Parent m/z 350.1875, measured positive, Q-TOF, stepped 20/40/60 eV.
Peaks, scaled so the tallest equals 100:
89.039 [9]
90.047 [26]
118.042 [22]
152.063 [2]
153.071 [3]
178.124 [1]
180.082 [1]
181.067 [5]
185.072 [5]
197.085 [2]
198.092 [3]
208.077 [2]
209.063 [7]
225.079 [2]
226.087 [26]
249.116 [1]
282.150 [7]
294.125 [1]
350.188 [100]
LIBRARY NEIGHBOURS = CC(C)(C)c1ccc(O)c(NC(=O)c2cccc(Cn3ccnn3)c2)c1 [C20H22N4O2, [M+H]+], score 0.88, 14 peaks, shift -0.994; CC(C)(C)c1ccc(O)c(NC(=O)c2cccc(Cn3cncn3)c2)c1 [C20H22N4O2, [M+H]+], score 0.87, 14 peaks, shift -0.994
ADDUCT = [M+H]+
NEUTRAL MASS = 349.1790
FORMULA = C21H23N3O2
SMILES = N(C(=O)c1cccc(Cn2ccnc2)c1)c1cc(C(C)(C)C)ccc1O
NAME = N-(5-tert-butyl-2-hydroxyphenyl)-3-[(1H-imidazol-1-yl)methyl]benzamide
